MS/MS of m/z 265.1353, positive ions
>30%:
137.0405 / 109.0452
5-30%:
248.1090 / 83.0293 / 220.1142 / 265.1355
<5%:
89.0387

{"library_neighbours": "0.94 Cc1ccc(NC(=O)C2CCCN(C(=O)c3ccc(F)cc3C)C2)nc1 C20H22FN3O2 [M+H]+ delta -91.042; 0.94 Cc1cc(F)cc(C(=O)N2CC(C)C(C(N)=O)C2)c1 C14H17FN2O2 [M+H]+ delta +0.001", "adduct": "[M+H]+", "candidate_formulas": "C15H21O2P (+0.4 ppm), C14H17FN2O2 (+2.3 ppm), C17H16N2O (+6.7 ppm), C9H17F5N2O (+7.3 ppm), C9H20N4O3S (+9.1 ppm); 13 CHNOPSFCl formulas within 10 ppm", "formula": "C14H17FN2O2", "fragments": "248.1090 C14H15FNO2+; 220.1142 C13H15FNO+; 137.0405 C8H6FO+; 109.0452 C7H6F+", "smiles": "Cc1ccc(F)c(C(=O)N2CCCC(C(N)=O)C2)c1", "name": "1-(2-fluoro-5-methylbenzoyl)piperidine-3-carboxamide", "instrument": "Bruker timsTOF Pro 2", "collision_energy": "20/40/60 eV combined", "ccs": "156.6"}
